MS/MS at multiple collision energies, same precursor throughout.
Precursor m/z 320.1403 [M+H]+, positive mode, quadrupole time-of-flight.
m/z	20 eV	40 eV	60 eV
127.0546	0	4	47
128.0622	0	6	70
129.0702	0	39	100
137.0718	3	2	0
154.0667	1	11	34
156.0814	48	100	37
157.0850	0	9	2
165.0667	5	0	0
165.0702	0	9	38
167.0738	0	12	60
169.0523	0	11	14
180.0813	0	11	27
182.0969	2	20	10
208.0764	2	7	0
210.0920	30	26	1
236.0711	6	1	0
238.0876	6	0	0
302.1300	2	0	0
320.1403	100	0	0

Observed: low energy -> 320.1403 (C19H18N3O2+) base peak; high energy -> 129.0702 (C10H9+) base peak.
Q: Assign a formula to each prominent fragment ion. 210.0920 C14H12NO+; 182.0969 C13H12N+; 180.0813 C13H10N+; 169.0523 C11H7NO+; 167.0738 C12H9N+; 165.0702 C13H9+; 156.0814 C11H10N+; 154.0667 C11H8N+
State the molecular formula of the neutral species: C19H17N3O2
SMILES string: O=C1CC(c2nc(C3CC3)no2)CN1c1cccc2ccccc12
